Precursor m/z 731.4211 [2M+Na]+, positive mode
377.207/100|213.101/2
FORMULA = C19H26N6O
PRECURSOR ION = C38H52N12NaO2+
FRAGMENTS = 377.207 C19H26N6NaO+
GROUPS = urea; pyridine; piperazine; pyrimidine
SMILES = O=C(NC(c1ncccc1C)C(C)C)N1CCN(c2ncccn2)CC1
INSTRUMENT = Bruker timsTOF Pro 2
COLLISION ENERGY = stepped 20/40/60 eV
CCS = 274.7
